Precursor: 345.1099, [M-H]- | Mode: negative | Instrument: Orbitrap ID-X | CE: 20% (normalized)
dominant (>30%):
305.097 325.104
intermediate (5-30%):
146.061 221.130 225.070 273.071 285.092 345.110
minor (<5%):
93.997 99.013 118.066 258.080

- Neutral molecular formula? C12H21F3N2O4S
- Translate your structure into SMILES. C1CC(CNC(=O)CCC(F)(F)F)(OC)CCN1S(C)(=O)=O
